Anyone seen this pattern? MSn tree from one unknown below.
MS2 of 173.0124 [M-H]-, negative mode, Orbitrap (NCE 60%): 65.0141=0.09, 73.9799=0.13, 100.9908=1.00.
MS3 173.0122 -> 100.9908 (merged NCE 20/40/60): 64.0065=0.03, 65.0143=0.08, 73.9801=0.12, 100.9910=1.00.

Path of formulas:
C6H6ClN2O2- -(C3H4O2)-> C3H2ClN2-
Q: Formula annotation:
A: C6H7ClN2O2
Q: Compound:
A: 3-(4-chloro-1H-pyrazol-1-yl)propanoic acid
Q: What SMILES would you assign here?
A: OC(=O)CCn1cc(Cl)cn1
